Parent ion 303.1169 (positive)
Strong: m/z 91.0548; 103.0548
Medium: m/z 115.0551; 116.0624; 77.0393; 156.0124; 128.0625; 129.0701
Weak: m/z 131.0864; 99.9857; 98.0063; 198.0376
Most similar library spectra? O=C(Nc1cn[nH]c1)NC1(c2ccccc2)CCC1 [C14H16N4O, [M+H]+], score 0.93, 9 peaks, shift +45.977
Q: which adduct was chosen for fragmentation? [M+H]+
Neutral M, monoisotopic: 302.1089
Which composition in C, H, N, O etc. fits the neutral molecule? C16H18N2O2S
Assigned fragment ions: 116.0624 C9H8+; 115.0551 C9H7+; 103.0548 C8H7+; 91.0548 C7H7+; 77.0393 C6H5+
Deduced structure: COCc1nc(C(=O)NCC2(c3ccccc3)CC2)cs1
MS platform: Bruker timsTOF Pro 2
Energy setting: 60 eV
CCS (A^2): 171.2
